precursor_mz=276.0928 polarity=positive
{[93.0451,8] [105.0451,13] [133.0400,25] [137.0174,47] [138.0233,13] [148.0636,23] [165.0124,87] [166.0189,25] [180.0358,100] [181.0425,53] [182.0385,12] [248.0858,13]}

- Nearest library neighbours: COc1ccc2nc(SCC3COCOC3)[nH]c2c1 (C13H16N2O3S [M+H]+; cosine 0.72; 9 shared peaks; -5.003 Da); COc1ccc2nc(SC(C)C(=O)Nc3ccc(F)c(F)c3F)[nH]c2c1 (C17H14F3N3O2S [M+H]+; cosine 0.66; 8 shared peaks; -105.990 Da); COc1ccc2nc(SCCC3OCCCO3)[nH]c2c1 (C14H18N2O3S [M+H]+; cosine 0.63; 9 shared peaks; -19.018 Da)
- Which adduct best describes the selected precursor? [M+H]+
- Formulas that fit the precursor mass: C12H13N5OS (+5.2 ppm), C8H19ClFN3O2S (-5.6 ppm), C6H13ClF3N7 (-6.5 ppm), C9H17N5OS2 (-7.0 ppm), C16H15ClFN (-7.9 ppm); 30 CHNOPSFCl formulas within 10 ppm
- What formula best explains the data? C12H13N5OS
- Propose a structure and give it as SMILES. COc1ccc(-n2nnnc2SCCCC#N)cc1
- Exam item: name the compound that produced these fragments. 4-{[1-(4-methoxyphenyl)-1H-1,2,3,4-tetrazol-5-yl]sulfanyl}butanenitrile
- Instrument: Bruker timsTOF Pro 2
- Collision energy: 20/40/60 eV combined
- CCS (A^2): 160.4
